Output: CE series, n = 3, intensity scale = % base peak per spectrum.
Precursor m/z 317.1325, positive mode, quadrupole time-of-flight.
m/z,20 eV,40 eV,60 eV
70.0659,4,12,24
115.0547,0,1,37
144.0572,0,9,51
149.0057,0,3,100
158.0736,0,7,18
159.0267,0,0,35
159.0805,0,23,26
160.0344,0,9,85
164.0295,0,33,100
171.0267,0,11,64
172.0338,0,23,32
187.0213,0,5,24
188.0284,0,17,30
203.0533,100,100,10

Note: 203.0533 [C12H11OS+] is the top peak at low CE, replaced by 149.0057 [C8H5OS+] once the energy is high.
1. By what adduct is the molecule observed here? [M+H]+
2. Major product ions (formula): 203.0533 C12H11OS+, 188.0284 C11H8OS+, 187.0213 C11H7OS+, 172.0338 C11H8S+, 171.0267 C11H7S+, 164.0295 C9H8OS+, 160.0344 C10H8S+, 159.0267 C10H7S+
3. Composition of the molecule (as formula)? C17H20N2O2S
4. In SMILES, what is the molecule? COc1ccc(-c2csc(CNC(=O)C3CCCN3)c2)cc1
